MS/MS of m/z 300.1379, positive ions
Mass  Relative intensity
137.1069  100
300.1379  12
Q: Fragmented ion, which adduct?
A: [M+H]+
Q: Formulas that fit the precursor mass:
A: C13H18F5NO (-0.8 ppm), C13H21N3O3S (+0.9 ppm), C13H19ClFN5 (-2.3 ppm); 15 CHNOPSFCl formulas within 5 ppm
Q: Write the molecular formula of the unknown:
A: C13H21N3O3S
Q: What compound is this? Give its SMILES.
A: C1CS(=O)(=O)CCN1C(=O)C(C)c1c(C)nn(C)c1C
Q: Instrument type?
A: Orbitrap ID-X
Q: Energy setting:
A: NCE 30%
